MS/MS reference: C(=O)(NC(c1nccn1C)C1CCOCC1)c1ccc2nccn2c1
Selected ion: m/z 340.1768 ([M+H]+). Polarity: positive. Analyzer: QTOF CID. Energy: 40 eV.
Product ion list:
258.124	100
149.108	51
228.113	33
162.067	31
179.118	18
161.108	14
83.061	12
145.040	12
173.059	9
147.056	9
230.092	8
96.069	8
95.061	7
117.046	6
147.092	5
119.061	4
